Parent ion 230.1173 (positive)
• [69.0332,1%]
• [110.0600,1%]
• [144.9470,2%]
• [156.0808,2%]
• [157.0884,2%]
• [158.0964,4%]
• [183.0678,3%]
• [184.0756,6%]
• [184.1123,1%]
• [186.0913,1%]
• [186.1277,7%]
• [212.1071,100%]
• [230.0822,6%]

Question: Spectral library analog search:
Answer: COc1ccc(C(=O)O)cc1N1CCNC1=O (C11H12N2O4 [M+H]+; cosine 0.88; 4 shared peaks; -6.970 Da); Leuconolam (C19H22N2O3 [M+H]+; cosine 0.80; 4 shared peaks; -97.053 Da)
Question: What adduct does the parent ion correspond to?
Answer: [M+H]+
Question: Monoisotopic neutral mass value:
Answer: 229.1103
Question: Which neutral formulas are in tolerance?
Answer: C14H15NO2 (-1.1 ppm), C6H17ClFN5O (-2.4 ppm), C9H16ClN5 (+2.6 ppm), C9H15F4NO (+4.6 ppm); 6 CHNOPSFCl formulas within 5 ppm
Question: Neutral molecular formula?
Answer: C14H15NO2
Question: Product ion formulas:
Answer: 212.1071 C14H14NO+, 186.1277 C13H16N+, 184.0756 C12H10NO+
Question: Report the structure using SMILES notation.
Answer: CCn1cc(-c2ccccc2)c(C(=O)O)c1C
Question: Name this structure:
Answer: 1-Ethyl-2-methyl-4-phenyl-1H-pyrrole-3-carboxylic acid
Question: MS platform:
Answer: Orbitrap ID-X
Question: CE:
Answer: NCE 30
